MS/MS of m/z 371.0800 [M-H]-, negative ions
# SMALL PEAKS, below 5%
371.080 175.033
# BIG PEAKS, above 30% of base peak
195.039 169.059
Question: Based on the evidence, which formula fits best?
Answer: C15H15F3N4O2S
Question: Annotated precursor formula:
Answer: C15H14F3N4O2S-
Question: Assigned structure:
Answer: CC(NC(=O)Nc1csnc1-c1ccccc1)C(=O)NCC(F)(F)F
Question: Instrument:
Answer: Orbitrap ID-X
Question: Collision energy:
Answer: NCE 15%
